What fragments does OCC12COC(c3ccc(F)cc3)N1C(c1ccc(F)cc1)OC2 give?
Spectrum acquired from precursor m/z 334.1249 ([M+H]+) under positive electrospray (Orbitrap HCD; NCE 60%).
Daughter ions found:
strong (>30%): 109.045 68.049 124.056
medium (5-30%): 57.033 86.060 41.039 122.040 97.045 136.056 56.049
weak (<5%): 58.065 150.071 125.040 126.055
